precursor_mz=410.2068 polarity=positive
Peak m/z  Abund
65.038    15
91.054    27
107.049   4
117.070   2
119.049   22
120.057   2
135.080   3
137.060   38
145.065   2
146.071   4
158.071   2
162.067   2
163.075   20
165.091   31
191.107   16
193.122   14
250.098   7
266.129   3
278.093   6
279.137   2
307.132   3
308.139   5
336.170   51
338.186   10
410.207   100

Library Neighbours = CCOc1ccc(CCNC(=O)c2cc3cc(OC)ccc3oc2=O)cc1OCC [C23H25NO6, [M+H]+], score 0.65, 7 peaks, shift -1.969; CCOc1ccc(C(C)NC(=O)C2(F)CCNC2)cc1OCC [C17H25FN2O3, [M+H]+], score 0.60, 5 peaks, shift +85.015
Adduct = [M+H]+
Formula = C23H27N3O4
Smiles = CCOC(=O)c1nc(NCCc2ccc(OCC)c(OCC)c2)c2ccccc2n1
Instrument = Orbitrap ID-X, MSn scans merged into one pseudo-MS2
Collision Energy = merged NCE 20/40/45/60
